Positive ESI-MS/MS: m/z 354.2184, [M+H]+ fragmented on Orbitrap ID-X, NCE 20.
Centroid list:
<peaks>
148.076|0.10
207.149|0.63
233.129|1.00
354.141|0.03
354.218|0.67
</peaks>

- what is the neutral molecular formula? C21H27N3O2
- In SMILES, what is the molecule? COc1ccccc1N1CCC(CNC(=O)c2cc3c([nH]2)CCCC3)C1
